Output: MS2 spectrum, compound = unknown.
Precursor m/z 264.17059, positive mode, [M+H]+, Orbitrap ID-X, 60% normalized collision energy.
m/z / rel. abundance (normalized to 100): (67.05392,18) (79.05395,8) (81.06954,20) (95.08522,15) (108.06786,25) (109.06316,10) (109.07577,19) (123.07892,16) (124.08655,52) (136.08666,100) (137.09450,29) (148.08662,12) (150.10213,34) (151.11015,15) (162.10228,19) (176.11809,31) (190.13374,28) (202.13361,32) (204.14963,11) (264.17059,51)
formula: C14H21N3O2
groups: carboxylic acid, piperidine, pyrimidine
smiles: N1(c2cc(CC)ncn2)CCCC(CCC(=O)O)C1
